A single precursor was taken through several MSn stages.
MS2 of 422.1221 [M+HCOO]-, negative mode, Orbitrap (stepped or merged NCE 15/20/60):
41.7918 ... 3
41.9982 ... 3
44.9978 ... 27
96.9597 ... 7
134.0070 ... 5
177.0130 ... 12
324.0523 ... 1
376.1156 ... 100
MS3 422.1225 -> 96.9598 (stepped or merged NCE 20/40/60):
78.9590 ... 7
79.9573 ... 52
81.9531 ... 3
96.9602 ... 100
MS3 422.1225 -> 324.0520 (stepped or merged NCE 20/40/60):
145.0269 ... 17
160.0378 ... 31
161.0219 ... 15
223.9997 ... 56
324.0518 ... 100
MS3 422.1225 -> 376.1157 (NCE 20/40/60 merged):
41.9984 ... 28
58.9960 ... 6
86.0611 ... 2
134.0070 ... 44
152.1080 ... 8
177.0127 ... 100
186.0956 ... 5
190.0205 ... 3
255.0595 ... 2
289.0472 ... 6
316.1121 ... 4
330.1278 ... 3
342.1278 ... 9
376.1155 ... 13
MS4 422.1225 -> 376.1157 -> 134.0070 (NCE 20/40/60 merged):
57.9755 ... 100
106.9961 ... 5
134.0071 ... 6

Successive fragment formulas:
C19H24N3O4S2- -(CH2O2)-> C18H22N3O2S2- -(C11H18N2O2S)-> C7H4NS-
FORMULA: C18H23N3O2S2
SMILES: O=C(NCC1(N2CCOCC2)CCSCC1)c1ccc2ncsc2c1
